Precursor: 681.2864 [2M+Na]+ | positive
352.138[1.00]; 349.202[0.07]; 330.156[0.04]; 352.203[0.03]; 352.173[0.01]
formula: C16H19N5O3
rdbe: 10
instrument: Bruker timsTOF Pro 2
collision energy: 20 eV
ccs: 259.8
